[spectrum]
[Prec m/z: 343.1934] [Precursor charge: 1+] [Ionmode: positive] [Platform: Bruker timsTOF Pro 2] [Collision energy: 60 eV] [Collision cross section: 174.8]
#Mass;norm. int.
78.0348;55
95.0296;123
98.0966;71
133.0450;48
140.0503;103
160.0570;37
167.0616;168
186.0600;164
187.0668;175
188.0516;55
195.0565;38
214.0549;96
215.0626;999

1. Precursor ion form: [M+H]+
2. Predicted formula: C19H23FN4O
3. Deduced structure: CNCC1CCCN(C(=O)c2cccnc2Nc2cccc(F)c2)C1
